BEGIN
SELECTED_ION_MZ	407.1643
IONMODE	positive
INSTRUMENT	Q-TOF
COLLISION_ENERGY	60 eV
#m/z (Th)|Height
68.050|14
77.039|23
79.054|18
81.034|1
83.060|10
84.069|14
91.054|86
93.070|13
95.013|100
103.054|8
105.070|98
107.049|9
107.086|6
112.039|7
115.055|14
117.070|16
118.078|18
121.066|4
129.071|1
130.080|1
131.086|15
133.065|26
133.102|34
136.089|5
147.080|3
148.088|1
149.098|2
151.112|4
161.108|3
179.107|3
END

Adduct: [M+H]+
Neutral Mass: 406.1562
Formula: C20H26N2O5S
Fragments: 133.102 C10H13+, 95.013 C5H3O2+, 91.054 C7H7+
Diagnostic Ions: 77.039 = phenyl
Smiles: COc1ccc(S(=O)(=O)N2CCN(C(=O)c3ccco3)CC2)cc1C(C)(C)C
